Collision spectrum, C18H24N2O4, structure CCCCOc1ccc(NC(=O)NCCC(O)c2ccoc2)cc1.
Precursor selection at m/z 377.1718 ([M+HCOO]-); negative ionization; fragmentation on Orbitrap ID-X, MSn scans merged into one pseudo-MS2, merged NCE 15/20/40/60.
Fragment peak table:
+++ above 30% of base peak:
44.9977, 331.1653, 166.0502, 109.0295, 44.0140, 107.0375, 41.9983
++ 5-30%:
67.0188
